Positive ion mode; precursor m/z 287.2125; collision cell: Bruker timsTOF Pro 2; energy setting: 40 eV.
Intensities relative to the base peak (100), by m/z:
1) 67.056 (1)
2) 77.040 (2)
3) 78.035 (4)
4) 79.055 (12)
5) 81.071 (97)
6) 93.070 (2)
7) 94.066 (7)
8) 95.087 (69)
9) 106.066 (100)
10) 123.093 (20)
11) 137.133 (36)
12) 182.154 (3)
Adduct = [M+H]+
Neutral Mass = 286.2045
Precursor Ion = C18H27N2O+
Fragments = 137.133 C10H17+, 123.093 C7H11N2+, 106.066 C7H8N+, 95.087 C7H11+, 81.071 C6H9+
Formula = C18H26N2O
Rdbe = 7
Groups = amide; pyridine
Smiles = O=C(NCCc1ccccn1)C1CCCC2CCCCC21
